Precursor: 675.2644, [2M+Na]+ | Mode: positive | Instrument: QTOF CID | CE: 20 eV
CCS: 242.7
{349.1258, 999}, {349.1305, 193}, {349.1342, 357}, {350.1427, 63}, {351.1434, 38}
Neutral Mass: 326.1379
Formula: C17H18N4O3
